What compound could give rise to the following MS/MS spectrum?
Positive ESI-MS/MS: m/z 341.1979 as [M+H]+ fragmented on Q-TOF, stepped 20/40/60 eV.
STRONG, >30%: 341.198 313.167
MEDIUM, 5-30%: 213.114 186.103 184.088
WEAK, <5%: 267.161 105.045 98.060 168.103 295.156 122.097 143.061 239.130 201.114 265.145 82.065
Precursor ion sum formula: C19H25N4O2+
Assign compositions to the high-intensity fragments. 313.167 C17H21N4O2+, 295.156 C17H19N4O+, 267.161 C16H19N4+, 213.114 C12H13N4+, 186.103 C11H12N3+, 184.088 C11H10N3+, 105.045 C6H5N2+, 98.060 C5H8NO+
Neutral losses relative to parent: C2H4 (ethylene) to 313.167; C2H6O (ethanol) to 295.156; C3H6O2 (C3H6O2 (methyl acetate or propionic acid)) to 267.161
Which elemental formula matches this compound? C19H24N4O2
Groups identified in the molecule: ester, aniline nitrogen, pyridine, piperidine, pyrimidine
SMILES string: CCOC(=O)C1CCN(c2nc(-c3cccnc3)nc(C)c2C)CC1
